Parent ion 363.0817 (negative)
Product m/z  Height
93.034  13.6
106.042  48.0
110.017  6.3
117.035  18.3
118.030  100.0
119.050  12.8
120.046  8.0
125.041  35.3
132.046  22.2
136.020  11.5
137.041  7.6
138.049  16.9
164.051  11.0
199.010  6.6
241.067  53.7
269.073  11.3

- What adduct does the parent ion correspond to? [M-H]-
- Possible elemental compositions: C14H21ClF4O2S (+0.8 ppm), C17H17FN2O4S (-0.9 ppm), C14H19Cl2FN4O2 (+5.7 ppm), C17H18Cl2N4O (+8.8 ppm), C16H12N8OS (+9.6 ppm); 139 CHNOPSFCl formulas within 10 ppm
- Provide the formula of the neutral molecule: C17H17FN2O4S
- Can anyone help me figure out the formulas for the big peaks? 138.049 C8H7FO-; 132.046 C8H6NO-; 125.041 C7H6FO-; 119.050 C8H7O-; 118.030 C7H4NO-; 117.035 C8H5O-; 106.042 C7H6O-; 93.034 C6H5O-
- Which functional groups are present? methoxy; sulfonamide; benzene ring; aryl fluoride
- Deduced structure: COc1ccc(C(C)NS(=O)(=O)Cc2noc3ccccc23)cc1F
- What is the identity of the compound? 1-(1,2-benzoxazol-3-yl)-N-[1-(3-fluoro-4-methoxyphenyl)ethyl]methanesulfonamide
- Which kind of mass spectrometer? Bruker timsTOF Pro 2
- Which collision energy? 40 eV
- CCS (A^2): 179.2
